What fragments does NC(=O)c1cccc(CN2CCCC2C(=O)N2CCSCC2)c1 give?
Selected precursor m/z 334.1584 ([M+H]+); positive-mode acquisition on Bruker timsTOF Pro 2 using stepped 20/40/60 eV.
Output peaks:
<5% | 77.040 [C6H5+], 79.055 [C6H7+]
5-30% | 106.066 [C7H8N+]
>30% | 134.061 [C8H8NO+], 203.119 [C12H15N2O+], 334.159 [C17H24N3O2S+]
CCS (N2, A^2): 174.5
